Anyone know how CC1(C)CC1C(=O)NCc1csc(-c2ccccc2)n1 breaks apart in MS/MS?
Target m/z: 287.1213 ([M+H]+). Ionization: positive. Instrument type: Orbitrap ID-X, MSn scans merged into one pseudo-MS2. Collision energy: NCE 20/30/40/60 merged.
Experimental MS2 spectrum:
{"mzs": [41.0386, 43.0178, 44.9793, 51.0229, 55.0178, 69.0697, 70.9949, 77.0385, 79.0541, 95.0491, 97.0647, 104.0494, 174.0372, 191.0638, 287.1214], "intensities": [0.12, 0.04, 0.60, 0.11, 0.02, 0.08, 0.85, 0.08, 0.03, 0.10, 0.24, 0.29, 1.00, 0.10, 0.07], "ann": ["C3H5+", "C2H3O+", "", "C4H3+", "C3H3O+", "C5H9+", "", "C6H5+", "C6H7+", "C6H7O+", "C6H9O+", "", "C10H8NS+", "C10H11N2S+", "C16H19N2OS+"]}
